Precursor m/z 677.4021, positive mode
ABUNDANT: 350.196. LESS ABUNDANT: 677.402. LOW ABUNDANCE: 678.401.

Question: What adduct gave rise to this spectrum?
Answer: [2M+Na]+
Question: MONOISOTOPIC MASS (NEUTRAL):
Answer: 327.2059
Question: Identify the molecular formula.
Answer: C18H25N5O
Question: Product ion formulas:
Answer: 350.196 C18H25N5NaO+
Question: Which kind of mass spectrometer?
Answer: Bruker timsTOF Pro 2
Question: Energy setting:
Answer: stepped 20/40/60 eV
Question: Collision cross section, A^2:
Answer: 288.2
